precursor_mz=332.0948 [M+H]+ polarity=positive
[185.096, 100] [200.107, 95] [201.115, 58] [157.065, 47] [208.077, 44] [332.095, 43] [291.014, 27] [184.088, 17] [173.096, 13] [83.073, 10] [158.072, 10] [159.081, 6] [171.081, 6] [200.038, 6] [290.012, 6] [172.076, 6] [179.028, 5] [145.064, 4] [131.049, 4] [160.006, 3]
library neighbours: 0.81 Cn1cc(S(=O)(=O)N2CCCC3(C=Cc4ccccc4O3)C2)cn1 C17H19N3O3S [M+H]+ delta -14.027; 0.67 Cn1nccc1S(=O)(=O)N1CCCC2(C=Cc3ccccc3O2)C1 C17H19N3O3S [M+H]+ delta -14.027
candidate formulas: C17H17NO4S (-0.9 ppm), C11H16F3NO7 (-1.1 ppm), C18H18FNS2 (+3.2 ppm); 35 CHNOPSFCl formulas within 5 ppm
formula: C17H17NO4S
fragments: 201.115 C13H15NO+, 200.107 C13H14NO+, 185.096 C13H13O+, 184.088 C13H12O+, 157.065 C11H9O+
smiles: c1cocc1S(=O)(=O)N1CCCC2(C=Cc3ccccc3O2)C1
instrument: Orbitrap ID-X
collision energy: NCE 20%
